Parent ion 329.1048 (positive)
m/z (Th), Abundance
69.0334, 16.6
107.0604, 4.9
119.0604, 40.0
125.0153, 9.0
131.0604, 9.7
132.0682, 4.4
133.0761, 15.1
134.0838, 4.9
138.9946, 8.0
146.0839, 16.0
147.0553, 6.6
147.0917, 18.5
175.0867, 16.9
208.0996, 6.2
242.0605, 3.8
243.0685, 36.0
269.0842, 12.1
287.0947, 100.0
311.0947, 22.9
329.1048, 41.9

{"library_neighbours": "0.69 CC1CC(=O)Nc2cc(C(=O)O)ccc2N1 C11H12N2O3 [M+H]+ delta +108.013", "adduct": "[M+H]+", "neutral_mass": "328.0979", "candidate_formulas": "C9H18F5N2O3P (0.0 ppm), C8H15ClF2N8O2 (+0.2 ppm), C18H17ClN2O2 (-1.0 ppm), C11H16F4N4OS (-1.7 ppm), C13H20ClF3N2S (-3.8 ppm); 30 CHNOPSFCl formulas within 5 ppm", "formula": "C18H17ClN2O2", "groups": "amide; lactam; benzene ring; aryl chloride", "smiles": "c12ccccc1NC(=O)CC(C)N2C(=O)Cc1ccc(Cl)cc1", "instrument": "Orbitrap ID-X", "collision_energy": "stepped or merged NCE 20/30/60"}
